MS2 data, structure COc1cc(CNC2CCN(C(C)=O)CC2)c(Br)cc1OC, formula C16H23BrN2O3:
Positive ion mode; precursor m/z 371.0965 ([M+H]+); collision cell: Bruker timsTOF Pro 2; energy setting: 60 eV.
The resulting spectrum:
- above 30% of base peak: 184.960 228.987 107.050
- 5-30%: 212.956 183.952 167.958 135.044 77.039 168.965 150.068 182.945 79.055 89.040 142.950
- below 5%: 91.056 105.035 195.953 106.042
Ion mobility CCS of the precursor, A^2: 179.6
